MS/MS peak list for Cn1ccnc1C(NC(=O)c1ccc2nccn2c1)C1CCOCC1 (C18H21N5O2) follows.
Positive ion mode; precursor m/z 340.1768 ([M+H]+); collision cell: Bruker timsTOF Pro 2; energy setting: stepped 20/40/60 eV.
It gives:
83.0612 110 C4H7N2+
95.0609 90 C5H7N2+
96.0688 84 C5H8N2+
117.0453 180 C7H5N2+
118.0527 150 C7H6N2+
119.0607 104 C7H7N2+
145.0404 98 C8H5N2O+
147.0557 92 C8H7N2O+
149.1078 363 C9H13N2+
161.1078 85 C10H13N2+
162.0666 248 C8H8N3O+
173.0592 83
179.1184 293 C10H15N2O+
228.1132 222 C13H14N3O+
258.1243 691 C14H16N3O2+
340.1774 999 C18H22N5O2+
CCS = 191.0
